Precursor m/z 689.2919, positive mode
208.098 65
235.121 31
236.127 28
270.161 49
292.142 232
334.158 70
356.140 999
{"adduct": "[2M+Na]+", "formula": "C17H23N3O2S", "fragments": "356.140 C17H23N3NaO2S+; 292.142 C16H19N3NaO+; 270.161 C16H20N3O+", "groups": "amide; benzene ring; pyridine", "smiles": "CC(CS(C)=O)N(C)C(=O)c1cc(N(C)C)c2ccccc2n1", "instrument": "Bruker timsTOF Pro 2", "collision_energy": "20/40/60 eV combined", "ccs": "254.6"}
